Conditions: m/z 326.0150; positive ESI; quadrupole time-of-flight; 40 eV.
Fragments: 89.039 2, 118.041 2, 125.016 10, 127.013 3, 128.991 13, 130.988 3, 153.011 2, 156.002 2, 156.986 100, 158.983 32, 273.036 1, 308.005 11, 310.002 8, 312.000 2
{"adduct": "[M+H]+", "formula": "C15H10Cl2FNO2", "smiles": "O=C(Nc1cc(Cl)cc2c1OCC2)c1ccc(F)cc1Cl", "name": "2-chloro-N-(5-chloro-2,3-dihydro-1-benzofuran-7-yl)-4-fluorobenzamide"}
